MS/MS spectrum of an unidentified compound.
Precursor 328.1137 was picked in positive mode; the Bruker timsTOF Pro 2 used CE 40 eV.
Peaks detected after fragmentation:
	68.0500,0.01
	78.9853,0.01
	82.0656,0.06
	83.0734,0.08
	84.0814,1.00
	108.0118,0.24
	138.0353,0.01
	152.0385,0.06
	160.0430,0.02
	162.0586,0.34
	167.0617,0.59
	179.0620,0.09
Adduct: [M+H]+
Formula: C14H18FN3O3S
Smiles: CN(c1nc2c(F)cccc2o1)C1CCN(S(C)(=O)=O)CC1
